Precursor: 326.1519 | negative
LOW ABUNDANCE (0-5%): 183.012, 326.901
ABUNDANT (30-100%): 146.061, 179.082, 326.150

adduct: [M-H]-
neutral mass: 327.1583
formula: C18H21N3O3
smiles: O=C1CC2(NC(=O)C3CNC(=O)c4ccccc43)CCCCC2N1
instrument: Bruker timsTOF Pro 2
collision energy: stepped 20/40/60 eV
ccs: 177.6
